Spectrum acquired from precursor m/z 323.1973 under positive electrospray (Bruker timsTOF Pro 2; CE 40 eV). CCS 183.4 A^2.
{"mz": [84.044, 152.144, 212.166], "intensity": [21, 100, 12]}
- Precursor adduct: [M+H]+
- Which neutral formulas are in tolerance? C17H26N2O4 (+2.4 ppm), C20H25F3 (-2.5 ppm), C17H26F4O (-6.1 ppm), C18H27FN2S (+6.6 ppm), C15H25F3N2O2 (+10.0 ppm); 23 CHNOPSFCl formulas within 10 ppm
- Write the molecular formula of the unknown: C17H26N2O4
- Annotate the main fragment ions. 212.166 C12H22NO2+; 152.144 C10H18N+; 84.044 C4H6NO+
- Elucidated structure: COC(=O)C1CC(C2CCCCC2)CN1C(=O)C1CCC(=O)N1
